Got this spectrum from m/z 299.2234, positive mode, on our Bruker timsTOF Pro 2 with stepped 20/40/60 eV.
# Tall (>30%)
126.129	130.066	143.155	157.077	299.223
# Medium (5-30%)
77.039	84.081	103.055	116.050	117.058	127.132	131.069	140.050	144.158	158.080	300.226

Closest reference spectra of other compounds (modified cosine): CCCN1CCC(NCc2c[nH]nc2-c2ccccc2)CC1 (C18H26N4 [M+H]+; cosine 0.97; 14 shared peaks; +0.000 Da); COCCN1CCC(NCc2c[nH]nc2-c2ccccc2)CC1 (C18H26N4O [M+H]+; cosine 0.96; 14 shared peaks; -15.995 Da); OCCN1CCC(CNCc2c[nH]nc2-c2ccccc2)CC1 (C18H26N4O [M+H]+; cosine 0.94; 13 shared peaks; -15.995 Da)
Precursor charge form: [M+H]+
Give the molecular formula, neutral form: C18H26N4
Anything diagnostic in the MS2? 84.081 = tetrahydropyridinium (piperidine type), 77.039 = phenyl
What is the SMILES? CC(C)N1CCC(NCc2c[nH]nc2-c2ccccc2)CC1
Compound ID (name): N-[(3-phenyl-1H-pyrazol-4-yl)methyl]-1-(propan-2-yl)piperidin-4-amine
